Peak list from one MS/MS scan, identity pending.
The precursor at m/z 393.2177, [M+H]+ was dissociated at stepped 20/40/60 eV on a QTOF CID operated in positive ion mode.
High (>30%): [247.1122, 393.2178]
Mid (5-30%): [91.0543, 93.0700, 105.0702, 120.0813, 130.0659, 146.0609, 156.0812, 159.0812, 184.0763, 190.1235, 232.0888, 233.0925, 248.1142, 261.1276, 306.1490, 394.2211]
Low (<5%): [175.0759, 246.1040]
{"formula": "C24H28N2O3", "smiles": "Cc1ccc2c(CC(=O)NCc3ccccc3CN3CCOCC3)coc2c1C"}
